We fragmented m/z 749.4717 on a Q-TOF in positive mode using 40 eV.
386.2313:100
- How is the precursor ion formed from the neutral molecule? [2M+Na]+
- Molecular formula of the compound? C21H33NO4
- Product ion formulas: 386.2313 C21H33NNaO4+
